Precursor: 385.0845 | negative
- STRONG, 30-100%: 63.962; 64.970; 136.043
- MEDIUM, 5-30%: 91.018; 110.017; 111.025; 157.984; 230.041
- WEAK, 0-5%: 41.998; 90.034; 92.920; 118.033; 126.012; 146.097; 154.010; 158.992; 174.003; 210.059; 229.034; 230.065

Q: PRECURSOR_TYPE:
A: [M-H]-
Q: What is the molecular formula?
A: C17H17F3N2O3S
Q: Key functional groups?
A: amide; sulfonamide; benzene ring; aryl fluoride
Q: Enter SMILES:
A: CCC(C)NS(=O)(=O)c1ccc(F)c(C(=O)Nc2ccc(F)c(F)c2)c1
Q: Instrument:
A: Orbitrap ID-X
Q: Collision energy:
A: 60% (normalized)
